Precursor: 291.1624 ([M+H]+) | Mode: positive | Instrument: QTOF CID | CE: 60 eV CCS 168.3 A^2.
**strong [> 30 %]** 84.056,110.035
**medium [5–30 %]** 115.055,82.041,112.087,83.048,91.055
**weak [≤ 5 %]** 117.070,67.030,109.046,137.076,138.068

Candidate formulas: C17H23ClN2 (+0.5 ppm), C7H21ClF2N8 (+1.9 ppm), C15H19FN4O (+2.9 ppm); 17 CHNOPSFCl formulas within 10 ppm. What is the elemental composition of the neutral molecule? C15H19FN4O. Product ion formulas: 115.055 C9H7+, 110.035 C4H4N3O+, 84.056 C3H6N3+. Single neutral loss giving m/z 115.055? C6H13FN4O. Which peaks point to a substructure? 109.046 = fluorobenzyl, 91.055 = benzyl/tropylium. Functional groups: urea, benzene ring, pyrazole, aryl fluoride. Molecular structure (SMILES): CCn1nccc1NC(=O)NC(C)c1ccc(C)c(F)c1.
